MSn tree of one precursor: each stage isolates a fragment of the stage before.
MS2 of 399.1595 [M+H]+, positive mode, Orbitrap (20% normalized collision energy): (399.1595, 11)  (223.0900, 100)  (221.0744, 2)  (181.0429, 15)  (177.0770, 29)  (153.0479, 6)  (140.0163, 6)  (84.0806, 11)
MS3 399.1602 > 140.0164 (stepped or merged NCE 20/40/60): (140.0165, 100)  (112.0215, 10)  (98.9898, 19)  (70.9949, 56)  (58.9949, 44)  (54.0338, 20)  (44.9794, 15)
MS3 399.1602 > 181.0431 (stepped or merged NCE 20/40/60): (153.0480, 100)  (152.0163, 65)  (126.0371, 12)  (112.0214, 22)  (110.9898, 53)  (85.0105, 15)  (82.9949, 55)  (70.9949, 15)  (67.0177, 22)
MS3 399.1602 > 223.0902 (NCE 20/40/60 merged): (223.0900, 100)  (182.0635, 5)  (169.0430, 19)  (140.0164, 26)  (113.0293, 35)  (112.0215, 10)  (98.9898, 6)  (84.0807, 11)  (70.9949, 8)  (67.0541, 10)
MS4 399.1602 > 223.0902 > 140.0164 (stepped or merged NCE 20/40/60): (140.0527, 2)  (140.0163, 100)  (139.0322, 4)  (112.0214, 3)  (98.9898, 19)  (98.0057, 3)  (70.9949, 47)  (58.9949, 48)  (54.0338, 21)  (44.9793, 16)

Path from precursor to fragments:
C19H23N6O2S+ -(C13H17N5O)-> C6H6NOS+
C19H23N6O2S+ -(C11H14N4O)-> C8H9N2OS+
C19H23N6O2S+ -(C8H8N4O)-> C11H15N2OS+ -(C5H9N)-> C6H6NOS+
formula: C19H22N6O2S
smiles: Cc1ncc(CC(=O)N2CCC(Oc3ncc(-c4cnn(C)c4)cn3)CC2)s1
